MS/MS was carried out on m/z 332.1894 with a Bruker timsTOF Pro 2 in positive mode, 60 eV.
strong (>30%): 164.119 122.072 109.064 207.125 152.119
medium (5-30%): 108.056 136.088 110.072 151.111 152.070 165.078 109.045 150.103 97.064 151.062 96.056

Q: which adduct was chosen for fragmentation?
[M+H]+
Exact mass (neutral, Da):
331.1808
Molecular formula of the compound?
C17H22FN5O
Q: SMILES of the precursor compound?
O=C(NCCc1nnc2n1CCCCC2)NCc1ccccc1F
So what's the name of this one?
1-[(2-fluorophenyl)methyl]-3-(2-{5H,6H,7H,8H,9H-[1,2,4]triazolo[4,3-a]azepin-3-yl}ethyl)urea
